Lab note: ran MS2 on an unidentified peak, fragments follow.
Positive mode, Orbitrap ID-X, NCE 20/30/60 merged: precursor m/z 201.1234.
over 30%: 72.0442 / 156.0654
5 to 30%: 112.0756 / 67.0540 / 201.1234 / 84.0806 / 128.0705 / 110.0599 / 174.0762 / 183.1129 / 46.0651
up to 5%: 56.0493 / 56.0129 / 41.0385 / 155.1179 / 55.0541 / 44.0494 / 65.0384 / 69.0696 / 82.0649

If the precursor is [M+H]+, then M = 201.1234 - 1.0073 = 200.1161 Da.
Within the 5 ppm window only C9H16N2O3 is returned (error +0.2 ppm, RDBE 3).
Explained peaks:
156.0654 C7H10NO3+, loss of dimethylamine or ethylamine (C2H7N)
112.0756 C6H10NO+, loss of C3H7NO2
84.0806 C5H10N+, loss of C4H7NO3; tetrahydropyridinium (piperidine type)
72.0442 C3H6NO+, loss of C6H11NO2
67.0540 C5H7+, loss of C4H10N2O3
Interpreted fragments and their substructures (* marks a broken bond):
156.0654 *C(=O)N1CCC(C(=O)O)CC1
84.0806 *C1CCN(*)CC1
72.0442 *C(=O)N(C)C
Our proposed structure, CN(C)C(=O)N1CCC(C(=O)O)CC1, matches the formula C9H16N2O3.
